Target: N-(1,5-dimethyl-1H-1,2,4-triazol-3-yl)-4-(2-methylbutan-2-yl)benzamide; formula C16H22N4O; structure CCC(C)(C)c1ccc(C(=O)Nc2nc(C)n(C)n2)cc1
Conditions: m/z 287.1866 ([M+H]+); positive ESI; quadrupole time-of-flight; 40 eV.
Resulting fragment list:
91.0546|3%
105.0705|4%
117.0702|3%
118.0780|29%
132.0934|3%
139.0618|13%
145.0650|4%
146.0729|56%
147.1170|3%
160.0885|7%
175.1120|100%
199.0981|5%
225.1136|33%
239.1294|37%
240.1370|72%
254.1529|4%
257.1402|8%
269.1765|66%
287.1871|3%
Collision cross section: 179.3
